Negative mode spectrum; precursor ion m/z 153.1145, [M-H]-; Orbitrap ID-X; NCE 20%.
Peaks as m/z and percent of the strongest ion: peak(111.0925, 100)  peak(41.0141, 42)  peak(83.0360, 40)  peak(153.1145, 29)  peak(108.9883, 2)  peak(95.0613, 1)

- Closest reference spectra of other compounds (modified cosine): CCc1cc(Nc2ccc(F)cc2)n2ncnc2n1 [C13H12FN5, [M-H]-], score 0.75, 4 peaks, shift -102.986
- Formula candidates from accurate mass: C7H14N4 (-0.5 ppm)
- Elemental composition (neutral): C7H14N4
- Best-matching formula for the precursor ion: C7H13N4-
- Which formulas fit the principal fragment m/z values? 111.0925 C6H11N2-; 83.0360 C2H3N4-; 41.0141 CHN2-
- What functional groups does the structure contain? nitrile; guanidine
- Name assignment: Guancydine
- Compound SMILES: CCC(C)(C)N=C(N)NC#N
